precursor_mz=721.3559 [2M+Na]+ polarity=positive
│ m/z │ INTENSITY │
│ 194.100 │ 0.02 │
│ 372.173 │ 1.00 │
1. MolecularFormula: C18H27N3O2S
2. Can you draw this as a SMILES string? CC(=O)N1CCN(C(=O)C(C)N2CCC(c3ccsc3)CC2)CC1
3. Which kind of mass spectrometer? Bruker timsTOF Pro 2
4. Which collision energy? stepped 20/40/60 eV
5. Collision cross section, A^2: 268.2
